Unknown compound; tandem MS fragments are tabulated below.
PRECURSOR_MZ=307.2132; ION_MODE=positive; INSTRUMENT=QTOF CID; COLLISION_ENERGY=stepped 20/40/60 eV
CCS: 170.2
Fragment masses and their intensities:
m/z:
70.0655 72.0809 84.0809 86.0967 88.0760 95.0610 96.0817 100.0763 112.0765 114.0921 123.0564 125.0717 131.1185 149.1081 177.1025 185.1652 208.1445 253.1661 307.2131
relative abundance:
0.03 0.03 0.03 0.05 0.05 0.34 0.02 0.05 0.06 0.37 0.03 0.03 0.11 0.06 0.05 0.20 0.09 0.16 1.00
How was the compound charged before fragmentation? [M+H]+. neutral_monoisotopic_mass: 306.2056. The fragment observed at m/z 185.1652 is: C10H21N2O+. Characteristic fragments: 100.0763 = methylene-morpholinium. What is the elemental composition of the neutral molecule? C16H26N4O2. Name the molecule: N-(cyclopropylmethyl)-2-(1-methyl-1H-pyrazol-4-yl)-N-[(4-methylmorpholin-2-yl)methyl]acetamide. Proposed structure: CN1CCOC(CN(CC2CC2)C(=O)Cc2cnn(C)c2)C1.
